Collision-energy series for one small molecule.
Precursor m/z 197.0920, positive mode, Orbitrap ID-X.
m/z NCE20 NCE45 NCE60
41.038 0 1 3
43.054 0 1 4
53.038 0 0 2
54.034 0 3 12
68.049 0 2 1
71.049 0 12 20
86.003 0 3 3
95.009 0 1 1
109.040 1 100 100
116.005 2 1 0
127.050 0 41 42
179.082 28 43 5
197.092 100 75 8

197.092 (C9H13N2O3+) rules the low-energy spectrum, and 109.040 (C5H5N2O+) rules the high-energy one.
{"adduct": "[M+H]+", "fragments": "179.082 C9H11N2O2+, 127.050 C5H7N2O2+, 109.040 C5H5N2O+, 71.049 C4H7O+", "formula": "C9H12N2O3", "smiles": "Cn1nc(C(=O)O)cc1C1CCCO1"}
